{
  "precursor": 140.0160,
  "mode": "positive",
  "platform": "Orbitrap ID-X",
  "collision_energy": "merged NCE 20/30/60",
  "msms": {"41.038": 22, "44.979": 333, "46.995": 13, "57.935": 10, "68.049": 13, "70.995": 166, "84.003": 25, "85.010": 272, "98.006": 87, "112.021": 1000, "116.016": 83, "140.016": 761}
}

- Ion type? [M+H-H2O]+
- Monoisotopic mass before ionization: 157.0197
- Best-matching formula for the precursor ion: C6H6NOS+
- Can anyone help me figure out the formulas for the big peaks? 112.021 C5H6NS+; 98.006 C4H4NS+
- Which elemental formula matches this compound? C6H7NO2S
- Present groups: carboxylic acid, thiazole
- Canonical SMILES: O=C(O)CCc1cscn1
